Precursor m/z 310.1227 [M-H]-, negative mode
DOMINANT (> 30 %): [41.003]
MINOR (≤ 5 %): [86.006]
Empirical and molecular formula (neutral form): C14H21N3O3S
Product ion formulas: 41.003 C2HO-
Which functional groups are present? amide, tertiary amine, thioether, morpholine
Canonical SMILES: O=C(NCC1(N2CCOCC2)CCSCC1)c1ccno1
Instrument: Orbitrap ID-X
Which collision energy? NCE 60%
